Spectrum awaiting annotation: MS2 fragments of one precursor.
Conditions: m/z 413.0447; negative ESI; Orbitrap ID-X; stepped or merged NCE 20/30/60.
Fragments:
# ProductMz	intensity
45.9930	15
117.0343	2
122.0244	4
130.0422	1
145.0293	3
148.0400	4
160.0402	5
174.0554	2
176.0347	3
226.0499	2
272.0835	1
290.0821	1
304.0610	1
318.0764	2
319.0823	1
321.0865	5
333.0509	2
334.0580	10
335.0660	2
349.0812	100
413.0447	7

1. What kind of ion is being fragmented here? [M-H]-
2. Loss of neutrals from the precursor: O2S (sulfur dioxide) to 349.0812
3. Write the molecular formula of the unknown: C19H14N2O7S
4. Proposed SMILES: O=C1C(=Cc2ccc([N+](=O)[O-])cc2)CS(=O)(=O)CC1=Cc1ccc([N+](=O)[O-])cc1
